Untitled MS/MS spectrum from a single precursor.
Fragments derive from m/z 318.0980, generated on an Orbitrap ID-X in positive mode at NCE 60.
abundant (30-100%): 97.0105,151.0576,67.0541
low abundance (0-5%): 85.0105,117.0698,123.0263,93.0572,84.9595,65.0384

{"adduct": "[M+H]+", "formula": "C17H19NOS2", "groups": "amide; thioether; benzene ring; thiophene", "smiles": "CSc1ccccc1NC(=O)C1(c2cccs2)CCCC1"}
